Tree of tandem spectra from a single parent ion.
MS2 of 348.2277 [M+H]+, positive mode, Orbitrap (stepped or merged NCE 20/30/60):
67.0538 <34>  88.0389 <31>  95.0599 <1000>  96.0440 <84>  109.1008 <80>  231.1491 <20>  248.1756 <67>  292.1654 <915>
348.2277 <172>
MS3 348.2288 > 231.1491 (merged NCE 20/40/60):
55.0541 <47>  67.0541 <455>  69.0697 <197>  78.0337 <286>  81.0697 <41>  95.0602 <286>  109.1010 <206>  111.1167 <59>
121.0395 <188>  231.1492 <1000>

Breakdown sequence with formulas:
C19H30N3O3+ -(C5H11NO2)-> C14H19N2O+
1. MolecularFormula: C19H29N3O3
2. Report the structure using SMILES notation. CC(NC(=O)OC(C)(C)C)C1CCC(C(=O)Nc2ccncc2)CC1
